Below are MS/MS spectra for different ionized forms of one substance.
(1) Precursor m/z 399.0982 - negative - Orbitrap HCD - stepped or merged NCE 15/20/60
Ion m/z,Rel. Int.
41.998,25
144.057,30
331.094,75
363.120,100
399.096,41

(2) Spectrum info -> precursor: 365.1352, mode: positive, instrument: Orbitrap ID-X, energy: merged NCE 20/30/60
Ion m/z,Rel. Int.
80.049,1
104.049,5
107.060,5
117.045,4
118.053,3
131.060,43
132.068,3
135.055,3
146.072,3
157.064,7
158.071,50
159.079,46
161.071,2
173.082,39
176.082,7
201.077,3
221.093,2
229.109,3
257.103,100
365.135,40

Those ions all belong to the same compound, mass 364.1288 from 399.0982 as [M+Cl]-, 364.1279 from 365.1352 as [M+H]+.
FORMULA	C18H16N6O3
FRAGMENTS	from the [M+Cl]- precursor, 363.120 C18H15N6O3-; 144.057 C8H6N3-; 41.998 CNO-
SMILES	O=C(CCc1nc(-c2ccco2)no1)NCc1ccnc(-n2ccnc2)c1
